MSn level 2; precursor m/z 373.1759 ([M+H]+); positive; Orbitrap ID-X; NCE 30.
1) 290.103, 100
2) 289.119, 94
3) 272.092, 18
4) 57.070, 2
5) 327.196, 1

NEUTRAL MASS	372.1685
FORMULA	C20H24N2O5
SMILES	CC(C)CC(=O)NCCn1cc(C(=O)O)c(=O)cc1C(O)c1ccccc1
NAME	3-Pyridinecarboxylic acid, 1,4-dihydro-6-(hydroxyphenylmethyl)-1-[2-[(3-methyl-1-oxobutyl)amino]ethyl]-4-oxo-
